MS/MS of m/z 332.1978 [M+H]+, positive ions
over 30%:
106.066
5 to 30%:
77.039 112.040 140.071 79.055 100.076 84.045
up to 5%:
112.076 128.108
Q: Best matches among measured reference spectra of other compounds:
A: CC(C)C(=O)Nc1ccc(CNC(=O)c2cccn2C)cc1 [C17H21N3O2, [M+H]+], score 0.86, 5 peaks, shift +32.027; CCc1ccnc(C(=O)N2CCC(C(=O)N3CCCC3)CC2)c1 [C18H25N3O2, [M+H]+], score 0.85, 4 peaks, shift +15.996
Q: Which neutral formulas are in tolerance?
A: C16H30NO4P (-2.2 ppm), C18H25N3O3 (+2.8 ppm), C15H29ClF3NO (+4.7 ppm), C13H25F4N3O2 (+6.7 ppm), C11H22FN9O2 (+7.5 ppm); 23 CHNOPSFCl formulas within 10 ppm
Q: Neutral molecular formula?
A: C18H25N3O3
Q: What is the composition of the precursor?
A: C18H26N3O3+
Q: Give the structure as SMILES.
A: O=C(NCCCN1CCOCC1)C1CC(=O)N(c2ccccc2)C1
Q: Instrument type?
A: Bruker timsTOF Pro 2
Q: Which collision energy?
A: 60 eV
Q: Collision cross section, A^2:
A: 171.3
